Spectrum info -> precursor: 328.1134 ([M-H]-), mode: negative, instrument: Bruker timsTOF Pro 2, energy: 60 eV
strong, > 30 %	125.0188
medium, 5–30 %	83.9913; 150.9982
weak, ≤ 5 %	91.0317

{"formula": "C17H19N3O2S", "smiles": "O=C(Nc1nc2c(s1)COCC2)NC(c1ccccc1)C1CC1", "name": "1-[cyclopropyl(phenyl)methyl]-3-{4H,6H,7H-pyrano[4,3-d][1,3]thiazol-2-yl}urea"}
